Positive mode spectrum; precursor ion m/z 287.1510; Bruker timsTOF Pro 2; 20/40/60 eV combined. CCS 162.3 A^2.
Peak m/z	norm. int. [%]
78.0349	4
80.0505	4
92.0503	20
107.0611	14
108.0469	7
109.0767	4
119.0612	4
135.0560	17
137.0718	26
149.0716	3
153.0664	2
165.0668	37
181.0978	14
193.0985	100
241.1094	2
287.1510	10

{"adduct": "[M+H]+", "formula": "C15H18N4O2", "smiles": "CCOC(=O)c1cccnc1N(C)CCc1cnccn1"}
